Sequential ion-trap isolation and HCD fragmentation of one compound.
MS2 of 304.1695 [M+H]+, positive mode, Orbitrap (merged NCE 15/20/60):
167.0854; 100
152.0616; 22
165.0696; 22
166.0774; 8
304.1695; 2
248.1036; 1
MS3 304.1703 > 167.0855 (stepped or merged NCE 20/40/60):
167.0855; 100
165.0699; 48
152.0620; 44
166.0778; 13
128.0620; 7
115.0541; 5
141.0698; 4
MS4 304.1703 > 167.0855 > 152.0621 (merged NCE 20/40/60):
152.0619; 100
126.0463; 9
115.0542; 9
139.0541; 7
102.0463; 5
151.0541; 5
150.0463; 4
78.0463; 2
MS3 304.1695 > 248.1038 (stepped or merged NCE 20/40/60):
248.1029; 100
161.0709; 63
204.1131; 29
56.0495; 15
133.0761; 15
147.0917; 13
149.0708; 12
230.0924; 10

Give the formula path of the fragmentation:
C21H22NO+ -(C8H11NO)-> C13H11+ -(CH3)-> C12H8+
{"formula": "C21H21NO", "smiles": "COc1ccccc1CNC(c1ccccc1)c1ccccc1"}
